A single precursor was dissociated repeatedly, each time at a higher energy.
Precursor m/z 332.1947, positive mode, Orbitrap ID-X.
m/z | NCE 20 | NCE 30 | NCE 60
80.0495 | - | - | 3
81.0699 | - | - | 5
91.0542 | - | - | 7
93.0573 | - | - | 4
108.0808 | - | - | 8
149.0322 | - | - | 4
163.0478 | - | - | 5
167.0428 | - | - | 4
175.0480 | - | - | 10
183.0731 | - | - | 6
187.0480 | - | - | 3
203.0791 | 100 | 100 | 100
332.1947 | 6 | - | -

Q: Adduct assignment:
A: [M+H]+
Q: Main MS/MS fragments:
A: 203.0791 C9H10F3N2+; 175.0480 C7H6F3N2+
Q: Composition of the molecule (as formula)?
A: C16H24F3N3O
Q: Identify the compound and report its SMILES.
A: CC1(C)CC(NCc2nc(C(F)(F)F)n3c2CCCC3)CCO1
